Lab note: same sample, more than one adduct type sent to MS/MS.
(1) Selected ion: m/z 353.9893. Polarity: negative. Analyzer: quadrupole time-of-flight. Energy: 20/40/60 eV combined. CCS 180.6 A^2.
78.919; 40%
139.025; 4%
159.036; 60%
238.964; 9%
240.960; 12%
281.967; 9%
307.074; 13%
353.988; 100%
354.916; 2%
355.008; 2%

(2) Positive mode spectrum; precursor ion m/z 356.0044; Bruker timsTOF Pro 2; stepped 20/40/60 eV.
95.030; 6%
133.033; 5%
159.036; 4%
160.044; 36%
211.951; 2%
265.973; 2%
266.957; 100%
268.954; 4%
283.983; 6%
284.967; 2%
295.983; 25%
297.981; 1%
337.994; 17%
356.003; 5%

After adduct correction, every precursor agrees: 354.9966 from 353.9893 as [M-H]-, 354.9971 from 356.0044 as [M+H]+.
State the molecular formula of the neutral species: C13H11BrFN3O3. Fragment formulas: from the [M-H]- precursor, 238.964 C9H5BrFN2-, 159.036 C9H4FN2-, 78.919 Br-. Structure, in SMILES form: c1(F)ccc(-n2cc(Br)c(C(=O)NCCC(=O)O)n2)cc1.
